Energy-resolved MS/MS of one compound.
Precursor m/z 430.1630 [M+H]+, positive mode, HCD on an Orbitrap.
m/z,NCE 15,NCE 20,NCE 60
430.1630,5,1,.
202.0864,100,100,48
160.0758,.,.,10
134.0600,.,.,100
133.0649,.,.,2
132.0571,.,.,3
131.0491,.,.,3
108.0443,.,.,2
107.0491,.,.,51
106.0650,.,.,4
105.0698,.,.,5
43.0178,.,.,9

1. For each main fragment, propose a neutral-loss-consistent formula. 202.0864 C12H12NO2+, 107.0491 C7H7O+
2. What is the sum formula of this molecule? C22H19N7O3
3. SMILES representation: COc1ccccc1-c1nc(Cn2nnc(-c3nc(-c4ccccn4)no3)c2C)c(C)o1
